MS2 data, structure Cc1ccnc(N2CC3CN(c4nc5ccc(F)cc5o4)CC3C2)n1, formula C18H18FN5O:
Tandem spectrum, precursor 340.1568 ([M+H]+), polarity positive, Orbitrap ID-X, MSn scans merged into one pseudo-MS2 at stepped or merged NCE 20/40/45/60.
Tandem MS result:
| m/z | интенсивность % | отнесение |
| --- | --- | --- |
| 44.049 | 12 | C2H6N+ |
| 83.029 | 15 |  |
| 93.045 | 28 | C5H5N2+ |
| 136.087 | 27 | C7H10N3+ |
| 138.035 | 24 | C7H5FNO+ |
| 160.087 | 83 | C9H10N3+ |
| 174.103 | 13 | C10H12N3+ |
| 340.156 | 100 | C18H19FN5O+ |
